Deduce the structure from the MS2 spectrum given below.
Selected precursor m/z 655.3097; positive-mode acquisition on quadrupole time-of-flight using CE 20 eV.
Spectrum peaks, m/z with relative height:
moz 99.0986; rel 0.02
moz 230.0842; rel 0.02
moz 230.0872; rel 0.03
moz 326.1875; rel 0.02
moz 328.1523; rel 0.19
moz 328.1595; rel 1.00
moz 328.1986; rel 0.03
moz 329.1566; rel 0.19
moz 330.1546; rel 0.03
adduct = [2M+H]+
formula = C16H25NO4S
smiles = CC(C)COc1ccc(S(=O)(=O)NC2CCC(CO)C2)cc1
name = N-[(1S,3R)-3-(hydroxymethyl)cyclopentyl]-4-(2-methylpropoxy)benzene-1-sulfonamide
